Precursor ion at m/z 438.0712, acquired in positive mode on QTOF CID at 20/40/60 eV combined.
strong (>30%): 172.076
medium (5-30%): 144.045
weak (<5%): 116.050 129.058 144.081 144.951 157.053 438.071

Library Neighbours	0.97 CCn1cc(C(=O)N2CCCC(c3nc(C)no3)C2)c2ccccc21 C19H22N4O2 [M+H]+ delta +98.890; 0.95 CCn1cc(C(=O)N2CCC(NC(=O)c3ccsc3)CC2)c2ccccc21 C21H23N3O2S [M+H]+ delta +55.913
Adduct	[M+H]+
Neutral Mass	437.0635
Formula	C19H20ClN3O3S2
Fragments	172.076 C11H10NO+, 144.045 C9H6NO+, 116.050 C8H6N+
Smiles	CCn1cc(C(=O)N2CCN(S(=O)(=O)c3ccc(Cl)s3)CC2)c2ccccc21
Name	3-{4-[(5-chlorothiophen-2-yl)sulfonyl]piperazine-1-carbonyl}-1-ethyl-1H-indole
